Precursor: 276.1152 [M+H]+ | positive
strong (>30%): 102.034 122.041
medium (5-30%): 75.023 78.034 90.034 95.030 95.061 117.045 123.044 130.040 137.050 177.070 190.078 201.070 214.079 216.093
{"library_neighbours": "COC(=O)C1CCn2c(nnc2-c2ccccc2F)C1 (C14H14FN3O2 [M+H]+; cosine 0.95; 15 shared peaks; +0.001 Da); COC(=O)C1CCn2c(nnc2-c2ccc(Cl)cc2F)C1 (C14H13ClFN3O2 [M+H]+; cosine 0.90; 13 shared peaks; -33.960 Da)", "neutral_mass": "275.1070", "candidate_formulas": "C8H20Cl2FN5 (-0.2 ppm), C6H16ClF2N7O (+2.3 ppm), C14H14FN3O2 (+3.3 ppm), C11H18FN3O2S (-8.9 ppm), C9H17N5O3S (+9.9 ppm); 23 CHNOPSFCl formulas within 10 ppm", "formula": "C14H14FN3O2", "groups": "ester; methoxy; benzene ring; aryl fluoride", "smiles": "COC(=O)C1CCc2nnc(-c3ccccc3F)n2C1", "instrument": "Bruker timsTOF Pro 2", "collision_energy": "60 eV", "ccs": "157.5"}
